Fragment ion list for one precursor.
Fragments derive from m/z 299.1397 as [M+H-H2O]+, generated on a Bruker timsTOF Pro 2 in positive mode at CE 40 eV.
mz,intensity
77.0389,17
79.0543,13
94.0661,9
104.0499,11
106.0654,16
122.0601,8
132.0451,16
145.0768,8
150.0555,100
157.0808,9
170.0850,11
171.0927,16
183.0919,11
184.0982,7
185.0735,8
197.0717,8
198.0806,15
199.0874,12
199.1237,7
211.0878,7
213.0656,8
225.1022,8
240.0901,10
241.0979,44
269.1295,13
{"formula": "C17H20N2O4", "smiles": "CCOc1ccc(NC(=O)c2noc3c2CCCC3)cc1CO"}
